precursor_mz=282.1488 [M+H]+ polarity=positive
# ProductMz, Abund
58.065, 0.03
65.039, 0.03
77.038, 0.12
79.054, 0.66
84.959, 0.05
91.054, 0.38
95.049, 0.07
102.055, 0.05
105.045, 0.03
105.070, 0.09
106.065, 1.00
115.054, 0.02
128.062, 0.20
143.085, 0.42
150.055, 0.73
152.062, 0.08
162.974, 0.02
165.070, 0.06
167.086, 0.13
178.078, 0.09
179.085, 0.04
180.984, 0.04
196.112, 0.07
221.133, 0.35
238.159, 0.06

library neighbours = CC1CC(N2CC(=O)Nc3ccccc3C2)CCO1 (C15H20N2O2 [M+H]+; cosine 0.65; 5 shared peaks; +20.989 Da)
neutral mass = 281.1416
formula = C18H19NO2
diagnostic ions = 77.038 = phenyl
groups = carbamate, benzene ring
smiles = CC(C)C1NC(=O)OC1(c1ccccc1)c1ccccc1
instrument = Orbitrap ID-X, MSn scans merged into one pseudo-MS2
collision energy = NCE 15/20/40/60 merged
